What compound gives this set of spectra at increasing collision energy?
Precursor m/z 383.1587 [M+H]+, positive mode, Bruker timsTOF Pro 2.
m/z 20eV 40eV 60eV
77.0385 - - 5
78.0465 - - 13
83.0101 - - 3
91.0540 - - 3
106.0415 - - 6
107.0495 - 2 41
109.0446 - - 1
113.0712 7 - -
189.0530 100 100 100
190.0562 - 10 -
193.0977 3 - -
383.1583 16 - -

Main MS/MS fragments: 189.0530 C9H8F3O+, 107.0495 C7H7O+, 78.0465 C6H6+. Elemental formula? C19H21F3N2O3. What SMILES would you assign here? Cc1ccoc1C(=O)N1CCN(Cc2ccc(OCC(F)(F)F)cc2)CC1.
